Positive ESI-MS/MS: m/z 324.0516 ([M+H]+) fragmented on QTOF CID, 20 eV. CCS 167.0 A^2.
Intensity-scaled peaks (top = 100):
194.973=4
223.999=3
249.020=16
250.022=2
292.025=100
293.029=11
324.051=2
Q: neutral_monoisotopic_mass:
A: 323.0439
Q: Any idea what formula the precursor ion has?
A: C12H13F3NO4S+
Q: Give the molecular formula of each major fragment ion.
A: 292.025 C11H9F3NO3S+; 249.020 C10H8F3O2S+; 194.973 C6H2F3O2S+
Q: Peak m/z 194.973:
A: C6H2F3O2S+
Q: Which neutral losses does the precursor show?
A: CH4O (methanol) to 292.025
Q: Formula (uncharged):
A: C12H12F3NO4S
Q: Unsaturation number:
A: 6
Q: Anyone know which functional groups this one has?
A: ester; amide; methoxy; thioether; furan; trifluoromethyl
Q: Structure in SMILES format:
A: C(NC(=O)c1ccc(SC(F)(F)F)o1)C1(C(=O)OC)CC1
